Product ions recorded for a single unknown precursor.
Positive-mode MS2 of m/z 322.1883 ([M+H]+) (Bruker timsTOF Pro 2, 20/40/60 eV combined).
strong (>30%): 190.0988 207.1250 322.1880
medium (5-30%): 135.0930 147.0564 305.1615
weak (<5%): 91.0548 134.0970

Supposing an [M+H]+ ion, M works out to 322.1883 - 1.0073 = 321.1810 Da.
A 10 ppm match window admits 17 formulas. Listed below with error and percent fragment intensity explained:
C15H23N5O3 +2.9 ppm, 100%
C13H20FN9 -4.8 ppm, 96%
C9H24N9O2P +6.1 ppm, 96%
Fragment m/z 147.0564 (C8H7N2O+) is derivable from C15H23N5O3 only; C13H20FN9 lacks the atoms for it.
The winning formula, C15H23N5O3, shows a +2.9 ppm deviation and RDBE 7.
Can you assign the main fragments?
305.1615 C15H21N4O3+, loss of ammonia (H3N)
207.1250 C10H15N4O+, loss of C5H9NO2
190.0988 C10H12N3O+, loss of C5H12N2O2
147.0564 C8H7N2O+, loss of C7H17N3O2
135.0930 C8H11N2+, loss of C7H13N3O3
Proposed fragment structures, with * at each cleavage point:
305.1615 *C(=O)c1cc(C2CCCN(CC(=O)N3CCOCC3)C2)n[nH]1
207.1250 *CN1CCCC(c2cc(C(N)=O)[nH]n2)C1
Record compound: 3-{1-[2-(morpholin-4-yl)-2-oxoethyl]piperidin-3-yl}-1H-pyrazole-5-carboxamide [C15H23N5O3] NC(=O)c1cc(C2CCCN(CC(=O)N3CCOCC3)C2)n[nH]1
